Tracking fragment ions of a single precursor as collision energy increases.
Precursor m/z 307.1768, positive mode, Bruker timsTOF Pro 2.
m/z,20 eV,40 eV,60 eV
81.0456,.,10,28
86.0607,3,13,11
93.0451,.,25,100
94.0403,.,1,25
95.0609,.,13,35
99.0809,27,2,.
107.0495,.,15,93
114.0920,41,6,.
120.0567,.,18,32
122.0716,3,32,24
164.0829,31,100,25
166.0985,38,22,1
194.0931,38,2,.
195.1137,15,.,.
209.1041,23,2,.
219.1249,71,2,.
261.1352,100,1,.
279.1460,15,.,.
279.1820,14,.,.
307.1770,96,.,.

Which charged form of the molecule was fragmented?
[M+H]+
What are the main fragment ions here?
279.1820 C14H23N4O2+, 279.1460 C13H19N4O3+, 261.1352 C13H17N4O2+, 219.1249 C11H15N4O+, 209.1041 C9H13N4O2+, 194.0931 C9H12N3O2+, 166.0985 C8H12N3O+, 164.0829 C8H10N3O+
What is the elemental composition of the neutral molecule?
C15H22N4O3
Resolved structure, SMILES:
CCOC1(C)CC1NC(=O)c1ccnc(N2CCOCC2)n1
